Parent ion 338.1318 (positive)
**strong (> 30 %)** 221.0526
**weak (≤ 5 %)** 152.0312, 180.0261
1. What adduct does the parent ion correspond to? [M+H]+
2. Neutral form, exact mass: 337.1238
3. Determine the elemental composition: C16H17F2N3O3
4. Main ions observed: 221.0526 C11H7F2N2O+
5. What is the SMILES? COC(=O)CCCNC(=O)c1cn(C)nc1-c1ccc(F)cc1F
6. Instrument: Bruker timsTOF Pro 2
7. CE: 40 eV
8. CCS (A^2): 174.8
